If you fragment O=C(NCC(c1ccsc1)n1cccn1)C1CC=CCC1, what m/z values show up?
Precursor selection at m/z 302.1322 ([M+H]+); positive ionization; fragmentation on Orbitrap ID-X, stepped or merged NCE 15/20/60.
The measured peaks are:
234.095 (1000)(C13H16NOS+) 81.070 (865)(C6H9+) 126.037 (409)(C6H8NS+) 302.132 (115)(C16H20N3OS+) 79.054 (97)(C6H7+) 109.064 (64)(C7H9O+) 99.026 (41)(C5H7S+) 93.057 (28)(C6H7N+) 62.018 (27) 97.010 (21)(C5H5S+)
